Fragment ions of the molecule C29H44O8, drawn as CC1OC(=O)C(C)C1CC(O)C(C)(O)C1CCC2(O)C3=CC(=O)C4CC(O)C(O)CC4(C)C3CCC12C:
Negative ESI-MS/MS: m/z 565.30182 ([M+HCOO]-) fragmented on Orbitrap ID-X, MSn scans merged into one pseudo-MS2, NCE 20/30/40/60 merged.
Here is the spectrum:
intense, > 30 %: m/z 565.30188, 519.29559, 319.19112, 199.09715, 155.10737, 87.04480, 44.99780
moderate, 5–30 %: m/z 301.18015, 285.14895, 283.16973, 273.14851, 267.13813, 139.07593, 137.09684, 125.06024, 85.02894, 73.02922, 72.02142, 71.01339, 43.01876
